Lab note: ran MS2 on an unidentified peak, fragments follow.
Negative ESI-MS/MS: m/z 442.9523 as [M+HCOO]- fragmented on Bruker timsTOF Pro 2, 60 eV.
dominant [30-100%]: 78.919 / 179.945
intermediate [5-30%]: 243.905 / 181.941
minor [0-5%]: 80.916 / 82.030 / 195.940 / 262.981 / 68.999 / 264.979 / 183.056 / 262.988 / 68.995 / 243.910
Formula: C12H10BrF3N2O3S
Smiles: N#Cc1cc(Br)cc(S(=O)(=O)N2CCC(O)(C(F)(F)F)C2)c1
Name: 3-bromo-5-{[3-hydroxy-3-(trifluoromethyl)pyrrolidin-1-yl]sulfonyl}benzonitrile
